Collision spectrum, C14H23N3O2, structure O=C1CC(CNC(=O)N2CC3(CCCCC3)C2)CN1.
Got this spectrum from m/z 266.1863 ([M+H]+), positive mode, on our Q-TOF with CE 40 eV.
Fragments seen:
strong (>30%): 81.071 [C6H9+] 95.086 [C7H11+] 109.102 [C8H13+]
medium (5-30%): 67.055 [C5H7+] 79.055 [C6H7+] 83.086 [C6H11+] 91.055 [C7H7+] 95.050 [C6H7O+] 98.060 [C5H8NO+] 107.086 [C8H11+] 123.081 [C8H11O+] 124.113 [C8H14N+] 126.128 [C8H16N+] 141.067 [C6H9N2O2+] 152.107 [C9H14NO+]
weak (<5%): 96.081 [C6H10N+]
